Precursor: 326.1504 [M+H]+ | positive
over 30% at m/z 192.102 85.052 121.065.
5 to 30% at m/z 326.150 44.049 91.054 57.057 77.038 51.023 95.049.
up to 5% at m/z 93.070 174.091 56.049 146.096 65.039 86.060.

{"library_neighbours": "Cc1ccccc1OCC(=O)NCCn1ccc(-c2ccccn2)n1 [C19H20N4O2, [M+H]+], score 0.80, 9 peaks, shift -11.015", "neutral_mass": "325.1426", "candidate_formulas": "C11H19N9OS (-0.6 ppm), C18H19N3O3 (+1.5 ppm), C15H20FN3O4 (-2.0 ppm), C16H21F2N3S (+2.1 ppm), C15H23ClF3NO (+3.4 ppm); 18 CHNOPSFCl formulas within 5 ppm", "formula": "C18H19N3O3", "smiles": "Cc1ccccc1OCC(=O)NCCn1cc(-c2ccco2)cn1", "instrument": "Orbitrap ID-X, MSn scans merged into one pseudo-MS2", "collision_energy": "NCE 20/30/40/60 merged"}
